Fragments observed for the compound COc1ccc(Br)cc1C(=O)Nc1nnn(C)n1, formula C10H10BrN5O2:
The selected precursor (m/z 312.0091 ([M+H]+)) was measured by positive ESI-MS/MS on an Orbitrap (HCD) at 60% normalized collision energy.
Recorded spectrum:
78.046 | 185
94.041 | 75
95.049 | 44
106.041 | 39
154.949 | 21
156.965 | 52
169.936 | 343
172.960 | 190
182.955 | 376
184.960 | 34
212.955 | 999
215.942 | 138
